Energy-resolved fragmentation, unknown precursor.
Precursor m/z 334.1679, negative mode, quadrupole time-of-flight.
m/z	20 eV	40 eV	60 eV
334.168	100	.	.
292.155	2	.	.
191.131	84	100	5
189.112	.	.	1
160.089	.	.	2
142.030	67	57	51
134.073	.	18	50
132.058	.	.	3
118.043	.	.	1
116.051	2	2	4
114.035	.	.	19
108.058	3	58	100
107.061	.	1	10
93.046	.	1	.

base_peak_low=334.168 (C19H20N5O-); base_peak_high=108.058 (C5H6N3-)
{"adduct": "[M-H]-", "formula": "C19H21N5O", "smiles": "Cc1ccc(NC2CCN(C(=O)Cc3ccc(C#N)cc3)CC2)nn1", "name": "4-(2-{4-[(6-methylpyridazin-3-yl)amino]piperidin-1-yl}-2-oxoethyl)benzonitrile"}
